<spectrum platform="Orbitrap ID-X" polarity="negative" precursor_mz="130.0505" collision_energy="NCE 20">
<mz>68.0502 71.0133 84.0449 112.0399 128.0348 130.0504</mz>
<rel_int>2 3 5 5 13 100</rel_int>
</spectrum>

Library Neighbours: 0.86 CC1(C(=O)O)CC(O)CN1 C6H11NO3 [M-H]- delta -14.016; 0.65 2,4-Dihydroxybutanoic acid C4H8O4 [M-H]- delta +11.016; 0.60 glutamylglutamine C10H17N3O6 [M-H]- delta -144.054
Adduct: [M-H]-
Formula: C5H9NO3
Fragments: 112.0399 C5H6NO2-; 84.0449 C4H6NO-; 71.0133 C3H3O2-
Class: Amino acids, peptides, and analogues
Smiles: O=C(O)C1CC(O)CN1
Name: L-Hydroxyproline
